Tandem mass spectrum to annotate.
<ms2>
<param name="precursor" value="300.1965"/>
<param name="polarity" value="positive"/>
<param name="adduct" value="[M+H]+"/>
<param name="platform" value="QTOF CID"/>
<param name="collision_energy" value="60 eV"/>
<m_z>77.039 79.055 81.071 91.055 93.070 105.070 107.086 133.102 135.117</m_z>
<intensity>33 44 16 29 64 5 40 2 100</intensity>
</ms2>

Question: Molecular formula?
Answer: C19H25NO2
Question: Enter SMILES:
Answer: CC(Oc1ccccc1)C(=O)NC12CC3CC(CC(C3)C1)C2
